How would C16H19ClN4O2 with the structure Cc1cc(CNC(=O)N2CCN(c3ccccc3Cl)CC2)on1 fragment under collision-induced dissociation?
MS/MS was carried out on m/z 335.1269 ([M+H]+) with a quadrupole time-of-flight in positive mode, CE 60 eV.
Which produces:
mz	77.038	91.054	96.044	104.050	111.000	117.058	118.066	119.073	126.011	127.018	138.011	140.026	154.042	197.085
I(rel)	5	18	6	4	3	12	100	75	3	4	6	7	79	3
Collision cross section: 172.2
